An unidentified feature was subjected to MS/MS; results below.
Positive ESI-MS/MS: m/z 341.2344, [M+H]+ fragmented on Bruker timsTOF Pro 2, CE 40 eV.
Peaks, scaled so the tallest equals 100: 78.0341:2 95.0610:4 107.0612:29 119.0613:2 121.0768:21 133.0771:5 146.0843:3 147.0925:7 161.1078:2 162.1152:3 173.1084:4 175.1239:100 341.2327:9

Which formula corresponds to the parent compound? C20H28N4O. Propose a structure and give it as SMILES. CCN(CC1CCN(c2ccccn2)CC1)C(=O)C1(C#N)CCCC1.
